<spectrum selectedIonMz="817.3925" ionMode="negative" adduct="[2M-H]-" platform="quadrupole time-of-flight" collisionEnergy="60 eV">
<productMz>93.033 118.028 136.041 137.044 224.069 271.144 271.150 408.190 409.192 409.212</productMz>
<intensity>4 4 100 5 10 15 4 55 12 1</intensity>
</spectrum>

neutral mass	409.2002
formula	C23H27N3O4
fragments	271.144 C16H19N2O2-; 136.041 C7H6NO2-; 93.033 C6H5O-
groups	amide, phenol, benzene ring, piperidine
smiles	C1CCN(C(=O)CC(NC(=O)c2ccc(O)cc2)c2ccccc2)CC1CC(N)=O
